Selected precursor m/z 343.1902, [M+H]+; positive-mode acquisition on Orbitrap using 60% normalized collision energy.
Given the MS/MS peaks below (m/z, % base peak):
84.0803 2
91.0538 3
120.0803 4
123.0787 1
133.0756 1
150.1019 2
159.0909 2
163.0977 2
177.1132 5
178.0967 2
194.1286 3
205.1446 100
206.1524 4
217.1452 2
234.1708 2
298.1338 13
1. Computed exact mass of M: 342.1838
2. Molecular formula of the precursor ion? C14H27N6O2S+
3. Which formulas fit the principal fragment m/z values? 206.1524 C11H18N4+, 205.1446 C11H17N4+, 177.1132 C9H13N4+
4. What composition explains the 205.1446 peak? C11H17N4+
5. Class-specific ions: 84.0803 = tetrahydropyridinium (piperidine type)
6. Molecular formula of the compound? C14H26N6O2S
7. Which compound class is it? Organic nitrogen compounds > Organonitrogen compounds > Amines
8. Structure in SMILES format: Cc1cc(N2CCCCC2)nc(NCCNS(=O)(=O)N(C)C)n1
